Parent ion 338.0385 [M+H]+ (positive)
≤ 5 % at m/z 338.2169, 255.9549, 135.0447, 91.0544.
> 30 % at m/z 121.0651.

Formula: C15H16BrNO3
Fragments: 121.0651 C8H9O+
Smiles: CCOc1cc(OCc2ccc(OC)cc2)ncc1Br
Instrument: Orbitrap ID-X
Collision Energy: NCE 30%
